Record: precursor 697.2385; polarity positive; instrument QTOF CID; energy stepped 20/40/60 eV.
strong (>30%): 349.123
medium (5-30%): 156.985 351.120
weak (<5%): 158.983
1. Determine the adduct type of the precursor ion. [2M+H]+
2. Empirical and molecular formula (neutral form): C17H18ClFN4O
3. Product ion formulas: 156.985 C7H3ClFO+
4. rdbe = 10
5. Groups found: amide; benzene ring; piperidine; aryl fluoride; aryl chloride
6. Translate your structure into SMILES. O=C(c1ccc(Cl)cc1F)N1CCC(c2nncn2C2CC2)CC1
